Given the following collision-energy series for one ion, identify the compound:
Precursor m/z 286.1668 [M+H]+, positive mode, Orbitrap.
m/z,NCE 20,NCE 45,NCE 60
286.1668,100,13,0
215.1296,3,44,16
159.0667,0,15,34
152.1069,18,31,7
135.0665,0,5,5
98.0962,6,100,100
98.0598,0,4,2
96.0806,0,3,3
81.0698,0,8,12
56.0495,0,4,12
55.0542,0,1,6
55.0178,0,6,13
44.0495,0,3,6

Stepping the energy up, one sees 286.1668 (C15H20N5O+) lose its lead to 98.0962 (C6H12N+).
So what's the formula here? C15H19N5O. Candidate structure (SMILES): C=CC(=O)N1CC(Nc2ncnc3[nH]ccc23)CCC1C.
